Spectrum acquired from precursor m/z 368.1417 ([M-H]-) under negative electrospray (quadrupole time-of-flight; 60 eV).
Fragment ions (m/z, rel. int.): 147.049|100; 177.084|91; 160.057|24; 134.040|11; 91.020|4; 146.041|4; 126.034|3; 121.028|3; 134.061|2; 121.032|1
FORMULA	C20H20FN3O3
SMILES	C(Cc1c[nH]c2ccc(F)cc12)NC(=O)NC(C)c1ccc2c(c1)OCO2
NAME	1-[1-(1,3-dioxaindan-5-yl)ethyl]-3-[2-(5-fluoro-1H-indol-3-yl)ethyl]urea
